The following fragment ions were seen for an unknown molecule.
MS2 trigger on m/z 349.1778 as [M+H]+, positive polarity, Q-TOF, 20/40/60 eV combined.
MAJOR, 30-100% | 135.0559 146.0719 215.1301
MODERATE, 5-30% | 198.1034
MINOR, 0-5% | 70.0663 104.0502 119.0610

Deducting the [M+H]+ adduct from the precursor gives 349.1778 - 1.0073 = 348.1705 Da.
Formula: C19H20N6O, +1.9 ppm, RDBE 13 (one of 54 candidates at 10 ppm).
With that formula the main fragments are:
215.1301 C12H15N4+, loss of C7H6N2O
198.1034 C12H12N3+, loss of C7H9N3O
146.0719 C8H8N3+, loss of C11H13N3O
135.0559 C7H7N2O+, loss of C12H14N4
70.0663 C4H8N+, loss of C15H13N5O; pyrrolinium (proline/pyrrolidine immonium)
The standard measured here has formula C19H20N6O and structure Cc1cc(NC(=O)N2CCCC2c2nc(-c3ccccc3)n[nH]2)ccn1.
